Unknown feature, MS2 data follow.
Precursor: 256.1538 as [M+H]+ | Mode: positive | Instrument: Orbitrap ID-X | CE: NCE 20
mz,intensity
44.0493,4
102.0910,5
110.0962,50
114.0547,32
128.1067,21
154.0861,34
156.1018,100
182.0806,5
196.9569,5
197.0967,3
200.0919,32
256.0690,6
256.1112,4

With [M+H]+ as the ion type, we get M = 256.1538 - 1.0073 = 255.1465.
Within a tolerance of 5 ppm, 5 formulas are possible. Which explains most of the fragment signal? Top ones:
C11H23F2NOS -1.2 ppm, 23%
C7H22N5O3P +1.9 ppm, 23%
C13H21NO4 -2.1 ppm, 97%
C14H22FNS +3.2 ppm, 19%
In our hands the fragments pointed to C13H21NO4: -2.1 ppm, RDBE 4.
The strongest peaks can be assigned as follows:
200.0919 C9H14NO4+, loss of butene (C4H8)
156.1018 C8H14NO2+, loss of C5H8O2 (Boc group as isobutene + CO2)
154.0861 C8H12NO2+, loss of C5H10O2
128.1067 C7H14NO+, loss of C6H8O3
114.0547 C5H8NO2+, loss of C8H14O2
110.0962 C7H12N+, loss of C6H10O4
102.0910 C5H12NO+, loss of C8H10O3
Bond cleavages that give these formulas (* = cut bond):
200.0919 *OC(=O)N1CCCC1(CC=C)C(=O)O
156.1018 *N1CCCC1(CC=C)C(=O)O
154.0861 *N1CCCC1(CC=C)C(=O)O
110.0962 *N1CCCC1(*)CC=C
What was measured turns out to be C=CCC1(C(=O)O)CCCN1C(=O)OC(C)(C)C, i.e. C13H21NO4.
